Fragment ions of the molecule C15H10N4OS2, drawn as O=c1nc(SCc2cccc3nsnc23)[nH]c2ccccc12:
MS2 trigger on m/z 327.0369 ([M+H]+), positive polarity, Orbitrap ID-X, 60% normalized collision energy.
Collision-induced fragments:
{105.0444, 6} / {122.0056, 14} / {149.0166, 100} = C7H5N2S+ / {167.0273, 11}
